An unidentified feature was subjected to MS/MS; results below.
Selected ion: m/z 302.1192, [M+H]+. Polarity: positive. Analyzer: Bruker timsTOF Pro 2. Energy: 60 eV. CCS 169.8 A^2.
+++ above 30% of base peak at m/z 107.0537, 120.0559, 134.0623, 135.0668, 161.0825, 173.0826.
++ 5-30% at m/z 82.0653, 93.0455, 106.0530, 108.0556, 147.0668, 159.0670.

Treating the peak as [M+H]+ leaves a neutral of 302.1192 - 1.0073 = 301.1119 Da.
With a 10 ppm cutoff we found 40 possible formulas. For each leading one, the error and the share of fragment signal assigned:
C10H16FN7OS -0.6 ppm, 88%
C13H15N7S +3.2 ppm, 88%
C11H17FN5O2P +5.1 ppm, 86%
Tied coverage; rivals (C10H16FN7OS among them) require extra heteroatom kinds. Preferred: C13H15N7S, +3.2 ppm, RDBE 10.
The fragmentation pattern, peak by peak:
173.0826 C9H9N4+, loss of C4H7N3S
161.0825 C8H9N4+, loss of C5H7N3S
159.0670 C8H7N4+, loss of C5H9N3S
135.0668 C6H7N4+, loss of C7H9N3S
120.0559 C6H6N3+, loss of C7H10N4S
Observed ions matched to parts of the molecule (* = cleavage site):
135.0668 *Nc1ccc2nccn2n1
120.0559 *c1ccc2nccn2n1
Identified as N-{imidazo[1,2-b]pyridazin-6-yl}-1-[(1,2,3-thiadiazol-4-yl)methyl]pyrrolidin-3-amine (C13H15N7S); SMILES: c1cn2nc(NC3CCN(Cc4csnn4)C3)ccc2n1
Note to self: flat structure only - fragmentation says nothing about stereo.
